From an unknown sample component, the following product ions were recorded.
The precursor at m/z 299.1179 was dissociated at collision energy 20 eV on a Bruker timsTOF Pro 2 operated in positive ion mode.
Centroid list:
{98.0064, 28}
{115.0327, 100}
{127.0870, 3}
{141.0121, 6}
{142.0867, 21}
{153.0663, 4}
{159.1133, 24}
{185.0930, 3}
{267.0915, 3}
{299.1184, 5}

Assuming [M+H]+, subtracting the adduct gives 299.1179 - 1.0073 = 298.1106 Da for the neutral.
Exam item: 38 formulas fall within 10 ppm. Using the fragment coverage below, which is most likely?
C9H19FN4O4S -1.6 ppm, 93%
C12H18N4O3S +2.2 ppm, 100%
C10H23N2O4PS -3.3 ppm, 93%
Fragment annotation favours C12H18N4O3S, with a +2.2 ppm error and RDBE of 6.
Interpreting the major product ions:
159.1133 C7H15N2O2+, loss of C5H4N2OS
153.0663 C7H9N2O2+, loss of C5H10N2OS
142.0867 C7H12NO2+, loss of C5H7N3OS
141.0121 C5H5N2OS+, loss of C7H14N2O2
115.0327 C4H7N2S+, loss of C8H12N2O3
98.0064 C4H4NS+, loss of C8H15N3O3
Substructures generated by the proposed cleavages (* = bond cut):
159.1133 *NC1CCCN(C(=O)OC)C1
153.0663 *C(=O)NC1CCCN(C(*)=O)C1
142.0867 *C1CCCN(C(=O)OC)C1
141.0121 *C(=O)NCc1cscn1
Pretty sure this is COC(=O)N1CCCC(NC(=O)NCc2cscn2)C1 - formula checks out as C12H18N4O3S.
